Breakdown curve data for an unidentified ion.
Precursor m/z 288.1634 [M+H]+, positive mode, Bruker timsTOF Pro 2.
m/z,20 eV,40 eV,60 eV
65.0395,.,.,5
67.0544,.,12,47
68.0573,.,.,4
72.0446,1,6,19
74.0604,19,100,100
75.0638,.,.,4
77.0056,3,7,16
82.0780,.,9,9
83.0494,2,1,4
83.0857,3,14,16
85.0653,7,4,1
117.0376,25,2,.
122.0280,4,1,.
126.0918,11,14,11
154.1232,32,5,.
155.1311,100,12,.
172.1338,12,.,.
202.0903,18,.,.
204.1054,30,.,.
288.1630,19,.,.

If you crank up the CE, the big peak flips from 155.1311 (C9H17NO+) to 74.0604 (C3H8NO+).
Q: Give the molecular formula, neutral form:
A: C14H25NO3S
Q: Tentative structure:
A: C1CC(S(=O)C(C)C(=O)NC2CCCCC2)C(C)O1
Q: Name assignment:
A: N-cyclohexyl-2-[(2-methyloxolan-3-yl)sulfinyl]propanamide
